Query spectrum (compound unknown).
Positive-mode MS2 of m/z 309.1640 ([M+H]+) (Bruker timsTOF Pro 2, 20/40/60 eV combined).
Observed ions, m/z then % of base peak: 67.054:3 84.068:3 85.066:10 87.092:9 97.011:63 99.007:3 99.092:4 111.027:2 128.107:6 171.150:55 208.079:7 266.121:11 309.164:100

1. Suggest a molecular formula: C16H24N2O2S
2. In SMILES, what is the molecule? O=C(CCc1cccs1)N1CCN(CC2CCCO2)CC1
3. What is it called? 1-{4-[(oxolan-2-yl)methyl]piperazin-1-yl}-3-(thiophen-2-yl)propan-1-one
